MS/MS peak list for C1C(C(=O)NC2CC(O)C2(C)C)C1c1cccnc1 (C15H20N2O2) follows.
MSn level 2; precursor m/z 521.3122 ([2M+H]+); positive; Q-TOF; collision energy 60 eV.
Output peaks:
105.064 3
116.107 26 C6H14NO+
146.059 32 C9H8NO+
189.105 6
261.160 100 C15H21N2O2+
CCS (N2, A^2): 239.8
